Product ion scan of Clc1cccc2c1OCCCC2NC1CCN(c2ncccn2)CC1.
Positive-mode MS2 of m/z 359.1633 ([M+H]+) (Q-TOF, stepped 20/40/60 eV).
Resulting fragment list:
1) 181.0425 [100]
2) 146.0733 [54]
3) 145.0656 [26]
4) 179.1298 [22]
5) 162.1034 [22]
6) 125.0157 [18]
7) 131.0498 [12]
8) 117.0706 [12]
9) 141.0106 [9]
10) 359.1639 [7]
11) 108.0560 [6]
12) 134.0716 [5]
13) 115.0548 [5]
14) 127.0548 [3]
15) 153.0475 [3]
